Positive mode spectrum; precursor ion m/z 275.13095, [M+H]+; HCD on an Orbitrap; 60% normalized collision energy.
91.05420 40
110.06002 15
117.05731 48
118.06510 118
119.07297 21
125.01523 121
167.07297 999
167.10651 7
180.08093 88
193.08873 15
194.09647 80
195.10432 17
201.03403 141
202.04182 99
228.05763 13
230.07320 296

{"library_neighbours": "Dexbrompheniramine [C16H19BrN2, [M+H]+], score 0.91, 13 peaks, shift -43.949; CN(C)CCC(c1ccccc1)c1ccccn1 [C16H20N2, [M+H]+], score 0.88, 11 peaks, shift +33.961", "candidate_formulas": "C16H19ClN2 (0.0 ppm), C11H16F2N4O2 (-1.7 ppm), C13H20ClFN2O (-4.2 ppm); 9 CHNOPSFCl formulas within 5 ppm", "formula": "C16H19ClN2", "precursor_ion": "C16H20ClN2+", "diagnostic_ions": "125.01523 = chlorobenzyl; 91.05420 = benzyl/tropylium", "class": "Pheniramines", "name": "Dexchlorpheniramine", "smiles": "CN(C)CCC(c1ccc(Cl)cc1)c1ccccn1"}
